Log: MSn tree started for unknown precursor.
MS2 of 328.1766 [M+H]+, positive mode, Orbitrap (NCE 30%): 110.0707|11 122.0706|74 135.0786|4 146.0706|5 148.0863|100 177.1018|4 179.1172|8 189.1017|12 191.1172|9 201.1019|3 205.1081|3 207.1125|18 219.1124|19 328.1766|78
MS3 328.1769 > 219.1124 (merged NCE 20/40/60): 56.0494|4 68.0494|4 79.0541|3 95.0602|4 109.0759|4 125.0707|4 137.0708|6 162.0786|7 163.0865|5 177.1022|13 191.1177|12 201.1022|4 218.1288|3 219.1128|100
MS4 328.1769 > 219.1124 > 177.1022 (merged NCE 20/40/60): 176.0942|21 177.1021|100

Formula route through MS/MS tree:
C17H22N5O2+ -(C5H7N3)-> C12H15N2O2+ -(C2H2O)-> C10H13N2O+
FORMULA	C17H21N5O2
SMILES	Cc1ccc(N2CC(N(C)C(=O)c3noc4c3CCCC4)C2)nn1
